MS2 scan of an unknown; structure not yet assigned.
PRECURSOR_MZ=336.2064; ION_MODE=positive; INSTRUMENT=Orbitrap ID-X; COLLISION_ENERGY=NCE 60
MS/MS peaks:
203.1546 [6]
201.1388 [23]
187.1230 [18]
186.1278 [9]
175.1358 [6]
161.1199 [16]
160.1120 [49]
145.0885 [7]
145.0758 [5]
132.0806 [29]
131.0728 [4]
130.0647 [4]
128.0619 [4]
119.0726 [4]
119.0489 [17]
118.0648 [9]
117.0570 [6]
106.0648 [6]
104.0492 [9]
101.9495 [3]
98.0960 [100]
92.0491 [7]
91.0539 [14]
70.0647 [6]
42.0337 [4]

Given [M+H]+, one obtains M = 336.2064 - 1.0073 = 335.1991 Da.
Filtering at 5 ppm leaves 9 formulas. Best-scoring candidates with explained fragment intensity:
C11H23F2N9O -0.7 ppm, 66%
C21H25N3O -1.9 ppm, 99%
C14H22FN9 +2.7 ppm, 94%
C13H27ClFN7 -2.8 ppm, 48%
Note: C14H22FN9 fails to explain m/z 119.0489, but C21H25N3O accounts for it as C8H7O+.
The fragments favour C21H25N3O (-1.9 ppm; RDBE 11).
Taking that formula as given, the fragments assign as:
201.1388 C13H17N2+, loss of C8H9NO
187.1230 C12H15N2+, loss of C9H11NO
161.1199 C11H15N+, loss of C10H11N2O
160.1120 C11H14N+, loss of C10H12N2O
132.0806 C9H10N+, loss of C12H16N2O
119.0489 C8H7O+, loss of C13H19N3
118.0648 C8H8N+, loss of C13H18N2O
104.0492 C7H6N+, loss of C14H20N2O
91.0539 C7H7+, loss of C14H19N3O
Hence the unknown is c1(N2CCCCC2)ccc(C(C)=NNC(=O)c2ccccc2C)cc1, corresponding to C21H25N3O.
